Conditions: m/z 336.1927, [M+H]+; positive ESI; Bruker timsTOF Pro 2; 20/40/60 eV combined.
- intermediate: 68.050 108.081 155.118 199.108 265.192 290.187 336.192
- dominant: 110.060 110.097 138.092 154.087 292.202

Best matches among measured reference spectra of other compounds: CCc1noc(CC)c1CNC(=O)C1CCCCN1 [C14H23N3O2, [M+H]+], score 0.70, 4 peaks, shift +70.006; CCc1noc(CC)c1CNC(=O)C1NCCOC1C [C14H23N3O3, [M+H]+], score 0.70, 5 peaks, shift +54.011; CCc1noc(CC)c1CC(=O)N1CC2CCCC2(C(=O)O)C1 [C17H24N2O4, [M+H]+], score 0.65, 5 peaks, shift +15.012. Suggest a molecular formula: C17H25N3O4. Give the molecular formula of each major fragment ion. 292.202 C16H26N3O2+, 290.187 C16H24N3O2+, 154.087 C8H12NO2+, 138.092 C8H12NO+, 110.097 C7H12N+, 110.060 C6H8NO+, 108.081 C7H10N+, 68.050 C4H6N+. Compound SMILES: CCc1noc(CC)c1CNC(=O)C1CCC(C(=O)O)N1C1CC1.
